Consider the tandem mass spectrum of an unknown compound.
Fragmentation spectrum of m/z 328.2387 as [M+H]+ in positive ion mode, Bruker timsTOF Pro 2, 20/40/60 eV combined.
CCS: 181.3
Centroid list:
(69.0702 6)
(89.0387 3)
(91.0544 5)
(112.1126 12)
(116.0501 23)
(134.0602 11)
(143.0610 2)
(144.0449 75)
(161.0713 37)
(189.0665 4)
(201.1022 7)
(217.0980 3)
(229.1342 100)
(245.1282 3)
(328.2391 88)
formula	C20H29N3O
smiles	CC(C)(CCN1CCCCCC1)NC(=O)c1cccc(CC#N)c1
name	N-[4-(azepan-1-yl)-2-methylbutan-2-yl]-3-(cyanomethyl)benzamide
